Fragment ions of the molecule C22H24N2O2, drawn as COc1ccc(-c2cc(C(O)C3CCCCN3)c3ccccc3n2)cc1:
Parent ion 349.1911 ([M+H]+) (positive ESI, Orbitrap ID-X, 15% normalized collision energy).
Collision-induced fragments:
5-30% | 84.081,331.181
>30% | 266.118,349.191
